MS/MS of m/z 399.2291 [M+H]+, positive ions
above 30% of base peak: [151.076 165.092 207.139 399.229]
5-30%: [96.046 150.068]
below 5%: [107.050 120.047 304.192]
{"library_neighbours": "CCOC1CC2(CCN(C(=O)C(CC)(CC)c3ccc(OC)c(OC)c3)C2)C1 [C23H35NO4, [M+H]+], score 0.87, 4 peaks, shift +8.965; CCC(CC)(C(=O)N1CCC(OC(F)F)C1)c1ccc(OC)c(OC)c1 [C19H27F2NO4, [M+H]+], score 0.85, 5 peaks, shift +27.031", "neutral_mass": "398.2206", "formula": "C23H30N2O4", "fragments": "207.139 C13H19O2+; 165.092 C10H13O2+; 96.046 C5H6NO+", "smiles": "CCC(CC)(C(=O)N1CCC(Oc2cccnc2)C1)c1ccc(OC)c(OC)c1", "instrument": "Bruker timsTOF Pro 2", "collision_energy": "20/40/60 eV combined", "ccs": "191.6"}
